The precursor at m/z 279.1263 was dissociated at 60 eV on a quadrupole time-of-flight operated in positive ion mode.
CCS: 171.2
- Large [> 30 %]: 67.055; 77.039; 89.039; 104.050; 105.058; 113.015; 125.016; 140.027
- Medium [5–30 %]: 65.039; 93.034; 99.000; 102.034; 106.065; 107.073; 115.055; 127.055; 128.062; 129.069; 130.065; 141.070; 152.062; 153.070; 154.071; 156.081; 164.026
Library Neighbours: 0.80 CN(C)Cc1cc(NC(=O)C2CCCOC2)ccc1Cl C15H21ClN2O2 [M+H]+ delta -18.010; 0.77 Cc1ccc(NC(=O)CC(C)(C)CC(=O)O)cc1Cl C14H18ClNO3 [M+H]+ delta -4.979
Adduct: [M+H]+
Candidate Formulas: C15H19ClN2O (+1.6 ppm), C12H20ClFN2O2 (-2.6 ppm), C13H18N4OS (-4.0 ppm), C13H15FN4O2 (+4.0 ppm); 23 CHNOPSFCl formulas within 10 ppm
Formula: C15H19ClN2O
Precursor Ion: C15H20ClN2O+
Fragments: 140.027 C7H7ClN+, 125.016 C7H6Cl+, 113.015 C6H6Cl+, 105.058 C7H7N+, 104.050 C7H6N+, 89.039 C7H5+, 77.039 C6H5+, 67.055 C5H7+
Diagnostic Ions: 125.016 = chlorobenzyl, 77.039 = phenyl
Rdbe: 7
Smiles: CN(C)Cc1cc(NC(=O)C2CC=CC2)ccc1Cl
